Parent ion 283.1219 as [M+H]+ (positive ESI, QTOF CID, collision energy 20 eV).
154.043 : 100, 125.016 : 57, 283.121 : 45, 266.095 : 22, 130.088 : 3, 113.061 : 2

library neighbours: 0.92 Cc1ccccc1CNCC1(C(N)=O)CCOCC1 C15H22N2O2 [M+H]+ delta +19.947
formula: C14H19ClN2O2
diagnostic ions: 125.016 = chlorobenzyl
rdbe: 6
groups: amide, secondary amine, benzene ring, aryl chloride
smiles: NC(=O)C1(CNCc2ccc(Cl)cc2)CCOCC1
